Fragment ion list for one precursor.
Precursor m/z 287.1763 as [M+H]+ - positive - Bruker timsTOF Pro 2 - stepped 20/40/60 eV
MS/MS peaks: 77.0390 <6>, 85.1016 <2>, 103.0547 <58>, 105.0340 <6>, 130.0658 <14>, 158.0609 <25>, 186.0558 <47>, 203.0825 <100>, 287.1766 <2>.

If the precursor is [M+H]+, then M = 287.1763 - 1.0073 = 286.1690 Da.
Tolerance 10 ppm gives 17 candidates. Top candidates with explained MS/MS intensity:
C9H24ClFN6O +2.1 ppm, 67%
C8H24FN6O2P +2.7 ppm, 73%
C17H22N2O2 +3.1 ppm, 100%
C7H20F2N8O2 +4.5 ppm, 80%
best_formula=C17H22N2O2 ppm_error=+3.1 rdbe=8
Here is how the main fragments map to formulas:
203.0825 C11H11N2O2+, loss of C6H12
186.0558 C11H8NO2+, loss of C6H15N
158.0609 C10H8NO+, loss of C7H15NO
130.0658 C9H8N+, loss of C8H15NO2
77.0390 C6H5+, loss of C11H18N2O2; phenyl
Annotation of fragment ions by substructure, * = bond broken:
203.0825 *NC(=O)Cc1coc(-c2ccccc2)n1
186.0558 *C(=O)Cc1coc(-c2ccccc2)n1
158.0609 *Cc1coc(-c2ccccc2)n1
77.0390 *c1ccccc1
Confirmed: c1ccccc1-c1nc(CC(=O)NC(C)(CC)CC)co1 (C17H22N2O2).
